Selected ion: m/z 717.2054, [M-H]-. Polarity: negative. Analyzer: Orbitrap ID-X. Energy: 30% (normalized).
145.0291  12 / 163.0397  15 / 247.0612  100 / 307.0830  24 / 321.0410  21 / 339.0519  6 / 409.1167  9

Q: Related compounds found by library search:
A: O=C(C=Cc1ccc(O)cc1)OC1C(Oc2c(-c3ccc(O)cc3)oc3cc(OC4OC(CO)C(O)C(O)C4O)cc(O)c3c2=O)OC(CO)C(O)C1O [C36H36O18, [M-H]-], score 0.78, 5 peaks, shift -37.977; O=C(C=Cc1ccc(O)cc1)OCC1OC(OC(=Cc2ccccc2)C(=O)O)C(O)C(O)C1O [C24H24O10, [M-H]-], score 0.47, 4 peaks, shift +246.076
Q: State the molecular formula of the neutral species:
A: C34H38O17
Q: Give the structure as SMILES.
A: COc1cc(-c2c(C)cc(OC3OC(CO)C(O)C(O)C3O)cc2OC2OC(CO)C(O)C(O)C2OC(=O)C=Cc2ccc(O)cc2)oc(=O)c1
Q: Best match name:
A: Aloenin B
Q: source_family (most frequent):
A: Asphodelaceae
